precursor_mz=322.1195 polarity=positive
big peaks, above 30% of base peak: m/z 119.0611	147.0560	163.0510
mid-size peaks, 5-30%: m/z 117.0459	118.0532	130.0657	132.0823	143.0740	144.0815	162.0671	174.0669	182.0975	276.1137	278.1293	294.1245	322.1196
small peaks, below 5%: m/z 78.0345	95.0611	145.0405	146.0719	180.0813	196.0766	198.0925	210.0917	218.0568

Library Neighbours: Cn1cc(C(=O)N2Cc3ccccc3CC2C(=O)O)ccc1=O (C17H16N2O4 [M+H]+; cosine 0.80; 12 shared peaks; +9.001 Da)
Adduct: [M+H]+
Neutral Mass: 321.1113
Candidate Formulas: C18H15N3O3 (+2.7 ppm), C9H20N7O2PS (-4.5 ppm), C12H23ClF3NOS (-5.8 ppm); 51 CHNOPSFCl formulas within 10 ppm
Formula: C18H15N3O3
Rdbe: 13
Groups: carboxylic acid; amide; benzene ring; pyridine; imidazole
Smiles: O=C(O)C1Cc2ccccc2CN1C(=O)c1ccc2nccn2c1
Name: 2-{imidazo[1,2-a]pyridine-6-carbonyl}-1,2,3,4-tetrahydroisoquinoline-3-carboxylic acid
Instrument: Bruker timsTOF Pro 2
Collision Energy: 40 eV
Ccs: 179.8
